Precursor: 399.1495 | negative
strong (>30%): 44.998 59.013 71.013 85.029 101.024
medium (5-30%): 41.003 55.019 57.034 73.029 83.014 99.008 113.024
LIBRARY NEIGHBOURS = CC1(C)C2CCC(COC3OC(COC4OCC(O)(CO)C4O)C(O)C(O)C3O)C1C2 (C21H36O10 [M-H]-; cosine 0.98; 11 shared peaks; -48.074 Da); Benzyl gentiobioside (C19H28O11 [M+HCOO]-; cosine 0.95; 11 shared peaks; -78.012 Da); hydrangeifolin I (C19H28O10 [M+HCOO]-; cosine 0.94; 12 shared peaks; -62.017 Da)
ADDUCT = [M+HCOO]-
CANDIDATE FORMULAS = C9H20F2N10OS (+0.7 ppm), C20H28Cl2O (-1.2 ppm), C14H26O10 (-3.7 ppm), C16H28F2O2S2 (+4.0 ppm), C20H23N2O2P (+4.5 ppm); 32 CHNOPSFCl formulas within 5 ppm
FORMULA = C14H26O10
DIAGNOSTIC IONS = 113.024 = hexuronic-acid or hexose ring fragment; 59.013 = acetate or sugar cross-ring ion
SMILES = CCCOC1OC(CO)C(O)C(O)C1OC1OCC(O)C(O)C1O
INSTRUMENT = Orbitrap ID-X
COLLISION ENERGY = 60% (normalized)
